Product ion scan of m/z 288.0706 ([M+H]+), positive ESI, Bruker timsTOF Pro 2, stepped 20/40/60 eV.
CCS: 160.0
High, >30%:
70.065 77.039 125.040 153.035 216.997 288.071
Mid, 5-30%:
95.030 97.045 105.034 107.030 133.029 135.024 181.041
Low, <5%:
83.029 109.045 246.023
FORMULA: C12H14FNO4S
GROUPS: carboxylic acid, sulfonamide, benzene ring, pyrrolidine, aryl fluoride
SMILES: Cc1cc(F)c(C(=O)O)cc1S(=O)(=O)N1CCCC1
